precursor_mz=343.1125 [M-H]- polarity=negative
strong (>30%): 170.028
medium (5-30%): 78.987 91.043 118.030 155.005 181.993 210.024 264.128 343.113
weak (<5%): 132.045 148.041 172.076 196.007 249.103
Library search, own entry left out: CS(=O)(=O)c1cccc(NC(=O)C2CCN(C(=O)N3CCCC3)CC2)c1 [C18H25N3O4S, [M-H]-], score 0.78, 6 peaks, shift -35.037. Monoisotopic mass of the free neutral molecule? 344.1195. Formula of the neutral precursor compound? C18H20N2O3S. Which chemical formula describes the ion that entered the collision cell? C18H19N2O3S-. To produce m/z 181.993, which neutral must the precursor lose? C11H15N. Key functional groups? amide; sulfone; aniline nitrogen; benzene ring. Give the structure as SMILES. O=S(C)(=O)c1cccc(NC(=O)CN2c3ccccc3CC2C)c1. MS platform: Bruker timsTOF Pro 2. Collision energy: 40 eV. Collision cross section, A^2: 186.9.
